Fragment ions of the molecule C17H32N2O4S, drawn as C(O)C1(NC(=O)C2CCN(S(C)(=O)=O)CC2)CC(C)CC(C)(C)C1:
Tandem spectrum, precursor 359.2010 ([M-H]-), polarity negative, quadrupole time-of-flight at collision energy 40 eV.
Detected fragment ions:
| ProductMz | Abundance | Annotation |
| ----- | ----- | ----- |
| 63.962 | 0.04 | O2S- |
| 78.974 | 0.07 | HNO2S- |
| 78.987 | 0.12 | CH3O2S- |
| 93.998 | 1.00 | CH4NO2S- |
| 127.088 | 0.06 | C6H11N2O- |
| 205.067 | 0.05 |  |
| 281.224 | 0.25 | C16H29N2O2- |
| 359.200 | 0.07 | C17H31N2O4S- |
CCS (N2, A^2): 185.7
